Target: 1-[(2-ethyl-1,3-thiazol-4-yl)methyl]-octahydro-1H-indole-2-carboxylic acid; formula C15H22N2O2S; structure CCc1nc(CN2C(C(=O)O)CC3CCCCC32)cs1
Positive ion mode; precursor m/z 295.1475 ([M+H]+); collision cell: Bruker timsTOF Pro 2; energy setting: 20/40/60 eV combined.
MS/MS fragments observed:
70.996 8
126.038 61
168.103 2
249.142 40
295.149 100
CCS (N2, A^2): 165.4
